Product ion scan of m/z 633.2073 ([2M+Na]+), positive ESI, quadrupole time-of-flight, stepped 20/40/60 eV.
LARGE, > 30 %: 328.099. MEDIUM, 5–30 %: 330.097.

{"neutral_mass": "305.1086", "formula": "C16H19NO3S", "fragments": "328.099 C16H19NNaO3S+"}
